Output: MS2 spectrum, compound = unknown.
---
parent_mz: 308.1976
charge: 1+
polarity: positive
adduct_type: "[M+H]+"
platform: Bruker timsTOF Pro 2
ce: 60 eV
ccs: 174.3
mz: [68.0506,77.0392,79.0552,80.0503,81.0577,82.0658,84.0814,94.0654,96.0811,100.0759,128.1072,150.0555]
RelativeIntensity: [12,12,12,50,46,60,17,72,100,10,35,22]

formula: C16H25N3O3
name: 2-(cyclopropylmethyl)-N-{[(2S,4S)-4-methoxy-1-methylpyrrolidin-2-yl]methyl}-N-methyl-1,3-oxazole-4-carboxamide
smiles: COC1CC(CN(C)C(=O)c2coc(CC3CC3)n2)N(C)C1
